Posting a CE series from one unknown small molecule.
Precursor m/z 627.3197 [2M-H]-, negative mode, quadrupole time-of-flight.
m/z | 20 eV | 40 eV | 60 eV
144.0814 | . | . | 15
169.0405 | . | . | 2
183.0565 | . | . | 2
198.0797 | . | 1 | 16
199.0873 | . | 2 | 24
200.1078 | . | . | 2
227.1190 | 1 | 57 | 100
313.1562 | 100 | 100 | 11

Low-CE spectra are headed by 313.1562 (C18H21N2O3-); high-CE spectra are headed by 227.1190 (C14H15N2O-).
Assigned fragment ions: 313.1562 C18H21N2O3-, 227.1190 C14H15N2O-, 199.0873 C12H11N2O-, 198.0797 C12H10N2O-, 144.0814 C10H10N-. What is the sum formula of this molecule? C18H22N2O3. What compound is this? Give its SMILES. CCn1cc(C(=O)N(CC(C)C(=O)O)C2CC2)c2ccccc21.
